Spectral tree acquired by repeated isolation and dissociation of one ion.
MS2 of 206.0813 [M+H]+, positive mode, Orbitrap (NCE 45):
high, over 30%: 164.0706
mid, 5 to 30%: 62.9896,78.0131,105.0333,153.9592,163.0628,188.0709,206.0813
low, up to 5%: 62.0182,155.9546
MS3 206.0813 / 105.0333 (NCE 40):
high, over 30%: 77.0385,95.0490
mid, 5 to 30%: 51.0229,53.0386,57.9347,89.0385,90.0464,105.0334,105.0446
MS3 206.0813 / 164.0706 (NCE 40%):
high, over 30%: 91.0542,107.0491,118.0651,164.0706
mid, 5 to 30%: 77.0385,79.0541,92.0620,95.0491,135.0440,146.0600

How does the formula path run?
C11H12NO3+, minus C4H7NO2 gives C7H5O+
C11H12NO3+, minus C2H2O gives C9H10NO2+
Formula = C11H11NO3
Smiles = c1c(C(=O)O)ccc2c1N(C)C(=O)CC2
